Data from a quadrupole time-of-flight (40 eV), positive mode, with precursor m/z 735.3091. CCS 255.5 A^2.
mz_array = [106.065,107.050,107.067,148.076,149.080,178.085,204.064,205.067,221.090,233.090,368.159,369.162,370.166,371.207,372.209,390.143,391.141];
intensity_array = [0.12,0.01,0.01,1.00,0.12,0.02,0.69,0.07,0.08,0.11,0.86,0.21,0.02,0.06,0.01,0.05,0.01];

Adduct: [2M+H]+
Formula: C18H20F3N3O2
Fragments: 204.064 C9H9F3NO+, 148.076 C9H10NO+, 106.065 C7H8N+
Groups: amide, benzene ring, trifluoromethyl
Smiles: CC(=O)Nc1ccc(CNC(=O)c2cc(C)n(CC(F)(F)F)c2C)cc1
